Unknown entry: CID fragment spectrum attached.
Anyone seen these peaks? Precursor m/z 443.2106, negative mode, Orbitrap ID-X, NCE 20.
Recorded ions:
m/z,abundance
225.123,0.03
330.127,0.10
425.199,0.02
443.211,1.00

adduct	[M-H]-
neutral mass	444.2195
formula	C23H32N4O3S
rdbe	10
groups	amide, alcohol, primary amine, benzene ring, pyrrolidine, thiazole
smiles	C(C)(NC(=O)C1CC(O)CN1C(=O)C(N)C(C)(C)C)c1ccc(-c2scnc2C)cc1
name	E3 ligase Ligand 1A
